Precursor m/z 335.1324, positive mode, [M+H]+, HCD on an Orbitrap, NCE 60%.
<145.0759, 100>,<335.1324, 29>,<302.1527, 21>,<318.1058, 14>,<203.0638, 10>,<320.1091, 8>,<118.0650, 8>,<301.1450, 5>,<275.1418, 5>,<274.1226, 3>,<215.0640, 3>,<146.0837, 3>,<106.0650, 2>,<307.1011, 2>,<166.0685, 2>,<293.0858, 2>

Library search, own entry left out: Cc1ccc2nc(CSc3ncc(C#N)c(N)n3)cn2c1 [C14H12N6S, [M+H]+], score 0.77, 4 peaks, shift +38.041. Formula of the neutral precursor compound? C19H18N4S. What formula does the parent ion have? C19H19N4S+. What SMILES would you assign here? C1CCCc2nc(SCc3nc4ccc(C)cc4[nH]3)c(C#N)cc21.
